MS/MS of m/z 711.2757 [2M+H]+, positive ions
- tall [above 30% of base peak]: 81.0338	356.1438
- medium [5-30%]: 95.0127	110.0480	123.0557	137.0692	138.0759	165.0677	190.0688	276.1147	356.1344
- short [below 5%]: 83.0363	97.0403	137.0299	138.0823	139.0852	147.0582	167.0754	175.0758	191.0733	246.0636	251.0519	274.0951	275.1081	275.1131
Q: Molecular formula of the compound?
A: C19H18FN3O3
Q: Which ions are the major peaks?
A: 276.1147 C14H15FN3O2+, 123.0557 C6H7N2O+, 81.0338 C5H5O+
Q: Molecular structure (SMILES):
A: CCCn1nc(C(=O)N(Cc2ccco2)c2ccccc2F)ccc1=O
Q: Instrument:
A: Bruker timsTOF Pro 2
Q: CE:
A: 60 eV
Q: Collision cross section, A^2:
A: 280.2
